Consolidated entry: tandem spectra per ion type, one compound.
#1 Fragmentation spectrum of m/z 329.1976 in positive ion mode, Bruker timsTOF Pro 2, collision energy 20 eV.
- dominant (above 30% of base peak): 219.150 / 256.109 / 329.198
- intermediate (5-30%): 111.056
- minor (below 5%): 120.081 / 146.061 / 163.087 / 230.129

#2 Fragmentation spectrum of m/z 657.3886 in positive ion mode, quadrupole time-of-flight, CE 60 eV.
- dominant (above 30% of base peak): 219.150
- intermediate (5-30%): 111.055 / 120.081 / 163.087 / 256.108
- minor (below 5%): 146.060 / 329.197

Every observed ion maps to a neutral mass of 328.1903 from 329.1976 as [M+H]+, 328.1907 from 657.3886 as [2M+H]+.
{"formula": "C18H24N4O2", "fragments": "from the [M+H]+ precursor, 256.109 C14H14N3O2+, 219.150 C13H19N2O+, 163.087 C9H11N2O+, 111.056 C5H7N2O+", "smiles": "CCC(C)NC(=O)c1ccc(NCc2nnc(C3CC3)o2)c(C)c1"}
